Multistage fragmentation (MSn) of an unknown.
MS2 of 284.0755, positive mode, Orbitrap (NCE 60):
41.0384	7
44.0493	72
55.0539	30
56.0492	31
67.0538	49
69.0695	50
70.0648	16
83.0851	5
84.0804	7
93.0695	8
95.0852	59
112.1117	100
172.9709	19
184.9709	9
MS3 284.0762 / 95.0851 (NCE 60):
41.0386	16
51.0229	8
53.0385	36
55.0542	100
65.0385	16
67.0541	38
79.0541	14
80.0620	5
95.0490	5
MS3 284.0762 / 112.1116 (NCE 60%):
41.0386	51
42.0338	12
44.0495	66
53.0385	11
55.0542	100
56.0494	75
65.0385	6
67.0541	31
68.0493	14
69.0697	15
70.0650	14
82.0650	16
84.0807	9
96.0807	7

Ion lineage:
C12H19BrN3+, minus C5H8BrN3 gives C7H11+
C12H19BrN3+, minus C5H5BrN2 gives C7H14N+
{"adduct": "[M+H]+", "formula": "C12H18BrN3", "smiles": "C1CC(CNc2ccc(Br)cn2)NCC1C"}
